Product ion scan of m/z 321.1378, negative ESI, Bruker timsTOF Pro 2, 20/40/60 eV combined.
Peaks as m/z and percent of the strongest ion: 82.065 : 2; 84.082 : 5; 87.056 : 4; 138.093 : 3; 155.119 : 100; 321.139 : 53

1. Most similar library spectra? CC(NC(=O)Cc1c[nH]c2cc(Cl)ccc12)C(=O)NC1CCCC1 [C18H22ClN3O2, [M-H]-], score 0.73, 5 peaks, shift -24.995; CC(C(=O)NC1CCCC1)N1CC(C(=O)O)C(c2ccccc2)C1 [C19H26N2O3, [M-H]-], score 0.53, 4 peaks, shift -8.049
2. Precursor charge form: [M-H]-
3. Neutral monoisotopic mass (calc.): 322.1448
4. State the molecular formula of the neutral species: C17H23ClN2O2
5. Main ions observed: 155.119 C8H15N2O-, 138.093 C8H12NO-, 87.056 C3H7N2O-, 84.082 C5H10N-
6. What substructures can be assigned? amide; benzene ring; aryl chloride
7. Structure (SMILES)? CC(NC(=O)CCc1ccccc1Cl)C(=O)NC1CCCC1
